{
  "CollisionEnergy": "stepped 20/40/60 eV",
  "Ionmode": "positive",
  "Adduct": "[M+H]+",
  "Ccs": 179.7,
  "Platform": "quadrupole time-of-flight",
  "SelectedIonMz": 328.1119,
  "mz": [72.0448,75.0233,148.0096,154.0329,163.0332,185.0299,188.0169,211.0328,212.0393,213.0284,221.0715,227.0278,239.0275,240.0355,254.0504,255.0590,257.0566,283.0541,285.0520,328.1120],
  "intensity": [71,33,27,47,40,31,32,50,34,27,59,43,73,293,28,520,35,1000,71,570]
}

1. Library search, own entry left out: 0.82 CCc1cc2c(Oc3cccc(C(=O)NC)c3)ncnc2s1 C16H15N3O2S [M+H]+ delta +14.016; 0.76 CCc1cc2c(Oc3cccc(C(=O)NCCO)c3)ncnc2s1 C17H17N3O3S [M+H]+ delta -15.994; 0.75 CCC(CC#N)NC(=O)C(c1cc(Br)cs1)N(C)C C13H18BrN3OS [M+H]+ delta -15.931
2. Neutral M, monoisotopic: 327.1041
3. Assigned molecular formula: C17H17N3O2S
4. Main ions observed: 283.0541 C15H11N2O2S+; 255.0590 C14H11N2OS+; 240.0355 C13H8N2OS+; 239.0275 C13H7N2OS+; 227.0278 C12H7N2OS+; 211.0328 C12H7N2S+; 163.0332 C8H7N2S+; 72.0448 C3H6NO+
5. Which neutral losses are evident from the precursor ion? C2H7N (dimethylamine or ethylamine) to 283.0541
6. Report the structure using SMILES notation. CCc1cc2c(Oc3cccc(C(=O)N(C)C)c3)ncnc2s1
7. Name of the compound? 3-({6-ethylthieno[2,3-d]pyrimidin-4-yl}oxy)-N,N-dimethylbenzamide
